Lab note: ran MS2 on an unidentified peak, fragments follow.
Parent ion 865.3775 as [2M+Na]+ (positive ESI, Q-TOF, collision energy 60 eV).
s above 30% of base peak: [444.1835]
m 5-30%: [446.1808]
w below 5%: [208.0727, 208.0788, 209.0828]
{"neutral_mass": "421.1936", "precursor_ion": "C46H54N10NaO2S2+", "fragments": "444.1835 C23H27N5NaOS+", "formula": "C23H27N5OS", "groups": "amide; thioether; benzene ring; pyridine; piperidine", "smiles": "c1cccc(-n2c(SCC(=O)N3CC(C)CC(C)C3)nnc2-c2cccnc2)c1C"}
